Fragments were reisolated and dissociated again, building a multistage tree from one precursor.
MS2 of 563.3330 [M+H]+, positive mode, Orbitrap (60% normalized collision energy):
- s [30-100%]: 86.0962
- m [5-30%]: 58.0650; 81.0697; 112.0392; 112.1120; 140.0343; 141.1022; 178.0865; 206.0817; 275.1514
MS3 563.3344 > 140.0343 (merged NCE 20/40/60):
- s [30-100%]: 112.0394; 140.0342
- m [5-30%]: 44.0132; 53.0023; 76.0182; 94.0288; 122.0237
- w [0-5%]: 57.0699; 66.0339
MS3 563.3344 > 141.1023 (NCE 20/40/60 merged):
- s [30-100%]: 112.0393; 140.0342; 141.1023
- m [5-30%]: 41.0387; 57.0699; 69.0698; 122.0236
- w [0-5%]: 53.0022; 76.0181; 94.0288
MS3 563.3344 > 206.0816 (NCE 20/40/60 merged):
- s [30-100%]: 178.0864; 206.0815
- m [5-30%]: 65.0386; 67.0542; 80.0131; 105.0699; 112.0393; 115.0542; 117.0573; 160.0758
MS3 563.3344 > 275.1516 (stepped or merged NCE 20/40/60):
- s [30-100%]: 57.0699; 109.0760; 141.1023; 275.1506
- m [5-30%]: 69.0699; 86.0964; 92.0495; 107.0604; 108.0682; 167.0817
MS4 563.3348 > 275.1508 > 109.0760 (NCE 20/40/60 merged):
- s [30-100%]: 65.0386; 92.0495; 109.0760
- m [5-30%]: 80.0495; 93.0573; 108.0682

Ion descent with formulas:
C31H43N6O4+ -(C24H30N4O3)-> C7H13N2O+
C31H43N6O4+ -(C17H24N2O2)-> C14H19N4O2+ -(C8H10N2O2)-> C6H9N2+
{"formula": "C31H42N6O4", "smiles": "CCN1C(C)(C)CC(Oc2ccc(C(=O)Nc3ccc(NC(=O)Nc4cc(C(C)(C)C)on4)cc3)nc2)CC1(C)C"}
